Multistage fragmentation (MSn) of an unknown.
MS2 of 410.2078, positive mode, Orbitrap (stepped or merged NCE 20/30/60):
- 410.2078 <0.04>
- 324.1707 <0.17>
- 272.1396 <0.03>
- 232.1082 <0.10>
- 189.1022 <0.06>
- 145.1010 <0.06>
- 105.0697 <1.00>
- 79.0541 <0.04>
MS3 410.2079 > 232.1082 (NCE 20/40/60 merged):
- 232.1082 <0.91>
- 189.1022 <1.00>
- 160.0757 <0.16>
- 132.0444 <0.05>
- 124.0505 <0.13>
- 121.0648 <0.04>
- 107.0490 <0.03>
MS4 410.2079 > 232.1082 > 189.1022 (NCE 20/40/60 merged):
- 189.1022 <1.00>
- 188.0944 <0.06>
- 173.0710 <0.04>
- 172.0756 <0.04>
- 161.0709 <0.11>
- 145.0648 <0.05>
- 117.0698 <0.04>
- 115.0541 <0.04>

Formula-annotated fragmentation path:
C23H28N3O4+ -(C11H14O2)-> C12H14N3O2+ -(CHNO)-> C11H13N2O+
Q: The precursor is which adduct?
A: [M+H]+
Q: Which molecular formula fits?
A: C23H27N3O4
Q: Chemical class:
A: Benzene and substituted derivatives / Phenoxyacetic acid derivatives
Q: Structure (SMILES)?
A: Cc1ccc(Cn2nc(CCCc3ccc(OC(C)(C)C(=O)O)cc3)[nH]c2=O)cc1
